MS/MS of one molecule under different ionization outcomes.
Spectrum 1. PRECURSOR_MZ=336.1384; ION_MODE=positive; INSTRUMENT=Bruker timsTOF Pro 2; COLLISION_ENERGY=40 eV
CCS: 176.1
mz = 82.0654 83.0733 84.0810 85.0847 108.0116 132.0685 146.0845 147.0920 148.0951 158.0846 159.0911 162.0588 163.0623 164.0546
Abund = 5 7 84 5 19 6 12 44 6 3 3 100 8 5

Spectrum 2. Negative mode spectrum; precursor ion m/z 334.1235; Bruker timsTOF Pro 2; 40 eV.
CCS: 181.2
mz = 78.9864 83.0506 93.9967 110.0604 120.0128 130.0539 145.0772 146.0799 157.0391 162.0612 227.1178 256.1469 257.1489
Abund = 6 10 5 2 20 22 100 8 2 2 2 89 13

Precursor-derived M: 335.1311 from 336.1384 as [M+H]+; 335.1308 from 334.1235 as [M-H]-.
From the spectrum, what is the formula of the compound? C16H21N3O3S. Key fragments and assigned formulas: from the [M-H]- precursor, 256.1469 C15H18N3O-; 145.0772 C9H9N2-; 130.0539 C8H6N2-; 120.0128 C3H6NO2S-; 83.0506 C5H7O-. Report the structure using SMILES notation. Cn1ccc2ccc(NC(=O)C3CCCN(S(C)(=O)=O)C3)cc21.
